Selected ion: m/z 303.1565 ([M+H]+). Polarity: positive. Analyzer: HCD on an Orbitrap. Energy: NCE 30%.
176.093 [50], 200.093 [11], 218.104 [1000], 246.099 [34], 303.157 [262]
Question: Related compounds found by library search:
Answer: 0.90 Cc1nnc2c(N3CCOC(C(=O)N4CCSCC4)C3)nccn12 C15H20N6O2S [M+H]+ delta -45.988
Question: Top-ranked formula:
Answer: C14H18N6O2
Question: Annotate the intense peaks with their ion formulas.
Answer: 246.099 C11H12N5O2+; 218.104 C10H12N5O+; 176.093 C8H10N5+
Question: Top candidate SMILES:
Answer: c1cnc(N2CCOC(C(=O)NC3CC3)C2)c2nnc(C)n12
